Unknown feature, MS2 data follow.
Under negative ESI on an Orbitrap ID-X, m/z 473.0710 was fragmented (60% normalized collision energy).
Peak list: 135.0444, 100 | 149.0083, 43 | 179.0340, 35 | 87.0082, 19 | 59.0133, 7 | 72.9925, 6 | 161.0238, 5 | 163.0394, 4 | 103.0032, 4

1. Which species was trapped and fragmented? [M-H]-
2. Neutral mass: 474.0798
3. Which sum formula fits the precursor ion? C22H17O12-
4. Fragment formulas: 179.0340 C9H7O4-; 163.0394 C9H7O3-; 161.0238 C9H5O3-; 149.0083 C4H5O6-; 135.0444 C8H7O2-; 87.0082 C3H3O3-; 72.9925 C2HO3-; 59.0133 C2H3O2-
5. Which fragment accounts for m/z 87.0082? C3H3O3-
6. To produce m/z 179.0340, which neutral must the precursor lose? C13H10O8
7. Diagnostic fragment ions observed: 179.0340 = caffeate, 163.0394 = coumarate, 59.0133 = acetate or sugar cross-ring ion
8. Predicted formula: C22H18O12
9. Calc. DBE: 14
10. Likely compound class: Tetracarboxylic acids and derivatives
11. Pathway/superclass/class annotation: Shikimates and Phenylpropanoids > Phenylpropanoids (C6-C3) > Cinnamic acids and derivatives
12. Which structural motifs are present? carboxylic acid; ester; phenol; benzene ring
13. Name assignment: Chicoric acid
14. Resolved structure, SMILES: O=C(C=Cc1ccc(O)c(O)c1)OC(C(=O)O)C(OC(=O)C=Cc1ccc(O)c(O)c1)C(=O)O
